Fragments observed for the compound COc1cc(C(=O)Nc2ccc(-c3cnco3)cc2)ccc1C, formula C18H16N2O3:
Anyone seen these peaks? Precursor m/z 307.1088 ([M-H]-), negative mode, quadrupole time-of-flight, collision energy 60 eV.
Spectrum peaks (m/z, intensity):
106.0419: 79.0 C7H6O- | 129.0458: 6.7 C8H5N2- | 131.0366: 2.9 C8H5NO- | 132.0447: 7.1 C8H6NO- | 148.0420: 3.2 C8H6NO2- | 157.0408: 100.0 C9H5N2O- | 220.0642: 7.2 | 223.0623: 4.4 C14H9NO2- |
236.0710: 7.6 | 248.0589: 11.0 C15H8N2O2- | 262.0761: 16.9 C16H10N2O2- | 263.0825: 10.5 C16H11N2O2-
CCS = 180.3
